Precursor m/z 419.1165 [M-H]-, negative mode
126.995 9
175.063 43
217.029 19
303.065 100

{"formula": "C24H21ClN2O3", "fragments": "303.065 C16H14ClNO3-; 126.995 C6H4ClO-", "smiles": "CC(C)(Oc1ccc(Cl)cc1)C(=O)Nc1ccc(OCc2ccc(C#N)cc2)cc1", "name": "AMPK activator 4", "instrument": "Orbitrap ID-X", "collision_energy": "NCE 20%"}
